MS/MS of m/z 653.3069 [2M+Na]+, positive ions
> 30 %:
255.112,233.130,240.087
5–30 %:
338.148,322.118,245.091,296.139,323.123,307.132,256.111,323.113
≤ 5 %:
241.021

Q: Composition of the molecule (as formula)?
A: C17H21N3O3
Q: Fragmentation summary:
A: 338.148 C17H21N3NaO3+, 296.139 C17H18N3O2+, 255.112 C15H15N2O2+
Q: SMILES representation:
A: COc1ccc(C(=O)N2CCCC2)cc1NCc1cc(C)on1
Q: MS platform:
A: Bruker timsTOF Pro 2
Q: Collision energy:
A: 60 eV
Q: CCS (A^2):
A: 252.1
